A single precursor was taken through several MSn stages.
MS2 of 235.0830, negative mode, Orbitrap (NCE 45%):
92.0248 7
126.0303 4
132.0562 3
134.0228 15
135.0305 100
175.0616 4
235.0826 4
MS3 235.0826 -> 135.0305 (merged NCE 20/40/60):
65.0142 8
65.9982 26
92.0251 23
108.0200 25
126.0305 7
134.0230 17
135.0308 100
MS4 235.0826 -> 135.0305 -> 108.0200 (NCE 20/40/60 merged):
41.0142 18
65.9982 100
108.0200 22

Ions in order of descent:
C10H11N4O3- -(C5H8O2)-> C5H3N4O- -(CHN)-> C4H2N3O-
1. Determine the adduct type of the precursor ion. [M-H]-
2. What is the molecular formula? C10H12N4O3
3. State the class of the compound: Purine 2,3-dideoxyribonucleosides
4. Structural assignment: O=c1nc[nH]c2c1ncn2C1CCC(CO)O1
5. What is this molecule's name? didanosine
